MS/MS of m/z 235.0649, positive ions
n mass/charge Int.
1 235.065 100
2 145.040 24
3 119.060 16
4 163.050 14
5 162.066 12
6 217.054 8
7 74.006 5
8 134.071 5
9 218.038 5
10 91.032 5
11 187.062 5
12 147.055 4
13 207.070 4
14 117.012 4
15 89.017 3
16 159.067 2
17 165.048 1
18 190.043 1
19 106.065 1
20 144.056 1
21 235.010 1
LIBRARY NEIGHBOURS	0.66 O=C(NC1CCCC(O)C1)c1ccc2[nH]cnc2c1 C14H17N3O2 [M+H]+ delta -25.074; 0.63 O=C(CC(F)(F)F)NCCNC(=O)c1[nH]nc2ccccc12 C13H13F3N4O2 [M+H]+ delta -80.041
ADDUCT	[M+H]+
CANDIDATE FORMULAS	C10H10N4OS (+0.4 ppm), C11H16Cl2O (-0.8 ppm), C5H13F2N2O4P (-2.0 ppm); 8 CHNOPSFCl formulas within 5 ppm
FORMULA	C10H10N4OS
SMILES	CSc1nc(=O)c(-c2ccccc2N)n[nH]1
INSTRUMENT	Orbitrap ID-X
COLLISION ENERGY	NCE 20
